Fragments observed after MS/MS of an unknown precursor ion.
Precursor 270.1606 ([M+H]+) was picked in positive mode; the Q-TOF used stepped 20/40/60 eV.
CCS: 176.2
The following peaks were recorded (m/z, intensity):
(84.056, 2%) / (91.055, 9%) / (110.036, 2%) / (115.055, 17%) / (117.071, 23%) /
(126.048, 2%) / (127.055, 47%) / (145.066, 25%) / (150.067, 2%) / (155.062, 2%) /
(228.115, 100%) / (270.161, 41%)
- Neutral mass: 269.1528
- Parent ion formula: C16H20N3O+
- Which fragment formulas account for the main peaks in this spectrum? 228.115 C13H14N3O+; 145.066 C10H9O+; 127.055 C10H7+; 117.071 C9H9+; 115.055 C9H7+
- Give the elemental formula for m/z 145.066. C10H9O+
- Detected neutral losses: C3H6 (propene) to 228.115
- Are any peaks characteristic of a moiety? 91.055 = benzyl/tropylium
- Formula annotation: C16H19N3O
- Double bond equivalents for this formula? 9
- Assigned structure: CC(C)n1cc(NC(=O)C2CC2c2ccccc2)cn1
